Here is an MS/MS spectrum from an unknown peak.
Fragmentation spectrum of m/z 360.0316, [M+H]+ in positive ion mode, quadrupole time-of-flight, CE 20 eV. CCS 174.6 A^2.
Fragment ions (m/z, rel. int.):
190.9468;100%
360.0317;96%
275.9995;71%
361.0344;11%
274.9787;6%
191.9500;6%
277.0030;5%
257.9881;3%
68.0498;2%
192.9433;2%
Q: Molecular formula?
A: C14H12Cl2FN3O3
Q: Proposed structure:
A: Cc1nnc(C2CC(O)CN2C(=O)c2cc(F)c(Cl)cc2Cl)o1
